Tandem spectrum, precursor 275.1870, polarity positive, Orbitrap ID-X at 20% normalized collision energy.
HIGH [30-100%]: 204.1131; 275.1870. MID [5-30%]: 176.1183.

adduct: [M+H]+
neutral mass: 274.1794
formula: C15H22N4O
precursor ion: C15H23N4O+
fragments: 204.1131 C11H14N3O+; 176.1183 C10H14N3+
groups: amide, piperidine, pyrrolidine, pyrimidine
smiles: Cc1ccnc(N2CCC(C(=O)N3CCCC3)CC2)n1
